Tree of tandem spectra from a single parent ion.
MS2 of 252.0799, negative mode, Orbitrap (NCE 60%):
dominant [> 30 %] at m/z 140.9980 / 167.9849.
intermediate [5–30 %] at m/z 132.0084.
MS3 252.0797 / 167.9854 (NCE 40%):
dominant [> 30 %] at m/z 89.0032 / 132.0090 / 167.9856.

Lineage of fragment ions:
C13H15ClNO2-, minus C6H12 gives C7H3ClNO2-
1. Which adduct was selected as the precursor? [M-H]-
2. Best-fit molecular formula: C13H16ClNO2
3. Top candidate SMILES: COc1ccc(NC(=O)C2CC2(C)C)cc1Cl
